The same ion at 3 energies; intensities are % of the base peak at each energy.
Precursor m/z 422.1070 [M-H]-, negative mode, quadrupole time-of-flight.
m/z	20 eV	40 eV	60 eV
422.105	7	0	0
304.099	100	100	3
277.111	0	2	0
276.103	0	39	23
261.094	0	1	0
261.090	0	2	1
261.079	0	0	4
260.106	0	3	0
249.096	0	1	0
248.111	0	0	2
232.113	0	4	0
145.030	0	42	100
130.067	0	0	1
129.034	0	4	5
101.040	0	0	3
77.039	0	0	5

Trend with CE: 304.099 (C19H14NO3-) dominant early, 145.030 (C9H5O2-) dominant late.
1. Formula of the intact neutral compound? C23H21NO5S
2. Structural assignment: CCc1ccc(C2c3c(oc4ccccc4c3=O)C(=O)N2C2CCS(=O)(=O)C2)cc1
